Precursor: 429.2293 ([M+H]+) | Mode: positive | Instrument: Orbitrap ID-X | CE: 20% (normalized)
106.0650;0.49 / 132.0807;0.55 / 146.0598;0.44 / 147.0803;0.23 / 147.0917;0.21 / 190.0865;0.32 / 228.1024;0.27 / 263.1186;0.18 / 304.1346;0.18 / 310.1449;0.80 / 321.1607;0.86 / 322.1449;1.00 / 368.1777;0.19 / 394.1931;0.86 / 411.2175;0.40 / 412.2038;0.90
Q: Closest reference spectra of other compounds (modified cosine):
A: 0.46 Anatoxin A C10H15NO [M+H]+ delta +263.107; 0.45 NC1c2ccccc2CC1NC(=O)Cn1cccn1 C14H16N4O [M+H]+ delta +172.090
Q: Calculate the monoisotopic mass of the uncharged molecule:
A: 428.2212
Q: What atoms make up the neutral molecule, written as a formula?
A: C26H28N4O2
Q: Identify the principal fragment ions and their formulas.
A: 412.2038 C26H26N3O2+; 394.1931 C26H24N3O+; 321.1607 C20H21N2O2+
Q: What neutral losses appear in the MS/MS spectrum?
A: H3N (ammonia) to 412.2038
Q: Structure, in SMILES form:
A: Nc1ccccc1NC(=O)c1ccc(CCCC(=O)Nc2ccc(C3CC3N)cc2)cc1
Q: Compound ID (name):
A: CORIN
